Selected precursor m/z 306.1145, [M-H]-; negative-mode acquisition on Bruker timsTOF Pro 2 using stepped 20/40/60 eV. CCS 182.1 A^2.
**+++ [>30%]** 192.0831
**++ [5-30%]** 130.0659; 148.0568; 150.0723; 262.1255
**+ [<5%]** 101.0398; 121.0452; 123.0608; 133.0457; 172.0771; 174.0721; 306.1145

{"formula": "C16H18FNO4", "fragments": "262.1255 C15H17FNO2-; 192.0831 C11H11FNO-; 150.0723 C9H9FN-; 148.0568 C9H7FN-; 130.0659 C9H8N-; 101.0398 C8H5-", "neutral_losses": "CO2 (carbon dioxide) to 262.1255", "groups": "carboxylic acid, amide, alcohol, benzene ring, aryl fluoride", "smiles": "c1c(F)c(C(=O)O)cc2c1CCN(C(=O)CC1(O)CCC1)C2"}
